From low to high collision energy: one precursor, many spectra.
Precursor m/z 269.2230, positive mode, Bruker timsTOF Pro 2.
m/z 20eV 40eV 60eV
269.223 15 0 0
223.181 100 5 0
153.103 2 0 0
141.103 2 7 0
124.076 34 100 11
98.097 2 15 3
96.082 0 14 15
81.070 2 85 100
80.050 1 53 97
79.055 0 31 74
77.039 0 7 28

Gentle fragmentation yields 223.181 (C13H23N2O+) as the main ion, while stronger fragmentation makes 81.070 (C6H9+) the main ion.
1. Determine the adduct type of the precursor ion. [M+H]+
2. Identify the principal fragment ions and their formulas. 223.181 C13H23N2O+; 124.076 C7H10NO+; 98.097 C6H12N+; 96.082 C6H10N+; 81.070 C6H9+; 80.050 C5H6N+; 79.055 C6H7+; 77.039 C6H5+
3. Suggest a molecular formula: C15H28N2O2
4. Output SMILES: C(CC(OCC)C(C)C)NC(=O)N1CC2CCC1C2
5. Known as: N-(3-ethoxy-4-methylpentyl)-2-azabicyclo[2.2.1]heptane-2-carboxamide
